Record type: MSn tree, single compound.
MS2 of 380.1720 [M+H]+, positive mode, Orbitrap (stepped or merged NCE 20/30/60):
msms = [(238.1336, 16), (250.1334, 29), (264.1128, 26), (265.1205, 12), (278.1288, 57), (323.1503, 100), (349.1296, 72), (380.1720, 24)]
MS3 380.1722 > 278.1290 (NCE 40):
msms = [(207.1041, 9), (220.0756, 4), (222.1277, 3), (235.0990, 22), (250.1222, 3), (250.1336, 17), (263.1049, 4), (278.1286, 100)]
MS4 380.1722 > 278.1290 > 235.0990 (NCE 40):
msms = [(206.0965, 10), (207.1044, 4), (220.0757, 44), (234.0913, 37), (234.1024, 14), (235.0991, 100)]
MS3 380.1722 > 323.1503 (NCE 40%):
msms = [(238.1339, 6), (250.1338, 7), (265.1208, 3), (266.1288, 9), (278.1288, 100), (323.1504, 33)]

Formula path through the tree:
C20H22N5O3+ -(C3H6N2O2)-> C17H16N3O+ -(CH3N2)-> C16H13NO+
C20H22N5O3+ -(C2H3NO)-> C18H19N4O2+
1. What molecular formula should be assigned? C20H21N5O3
2. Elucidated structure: CNC(=O)NC(=O)Cn1c2c(c(=O)n3nc(-c4cccc(C)c4)cc13)CCC2
